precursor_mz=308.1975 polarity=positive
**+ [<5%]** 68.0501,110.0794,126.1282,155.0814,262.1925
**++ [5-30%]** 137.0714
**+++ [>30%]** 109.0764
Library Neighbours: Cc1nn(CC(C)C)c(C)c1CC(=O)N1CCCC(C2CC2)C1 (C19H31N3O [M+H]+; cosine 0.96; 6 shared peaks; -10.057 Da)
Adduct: [M+H]+
Neutral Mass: 307.1896
Candidate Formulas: C16H25N3O3 (+2.1 ppm), C14H27F2N3S (+2.8 ppm), C14H30NO4P (-3.3 ppm), C10H26N7O2P (+5.4 ppm), C9H22FN9O2 (+7.1 ppm); 14 CHNOPSFCl formulas within 10 ppm
Formula: C16H25N3O3
Fragments: 137.0714 C7H9N2O+; 126.1282 C8H16N+; 109.0764 C6H9N2+
Smiles: Cc1n[nH]c(C)c1CC(=O)NC(CC1CCCCC1)C(=O)O
Name: 3-cyclohexyl-2-[2-(3,5-dimethyl-1H-pyrazol-4-yl)acetamido]propanoic acid
Instrument: Bruker timsTOF Pro 2
Collision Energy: 40 eV
Ccs: 185.7
